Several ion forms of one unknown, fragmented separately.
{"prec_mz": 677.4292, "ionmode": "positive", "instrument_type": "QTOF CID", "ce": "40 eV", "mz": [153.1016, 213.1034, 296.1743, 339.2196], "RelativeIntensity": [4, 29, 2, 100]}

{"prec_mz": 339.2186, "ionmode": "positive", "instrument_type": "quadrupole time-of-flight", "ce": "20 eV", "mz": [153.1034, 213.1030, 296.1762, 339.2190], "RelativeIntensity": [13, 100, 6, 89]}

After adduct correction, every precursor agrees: 338.2110 from 677.4292 as [2M+H]+; 338.2113 from 339.2186 as [M+H]+.
formula: C20H26N4O
fragments: from the [M+H]+ precursor, 296.1762 C18H22N3O+, 213.1030 C13H13N2O+, 153.1034 C8H13N2O+
smiles: C(c1ccncc1)n1c(C)cc(C(=O)N2CCC3(CN(C)C3)C2)c1C
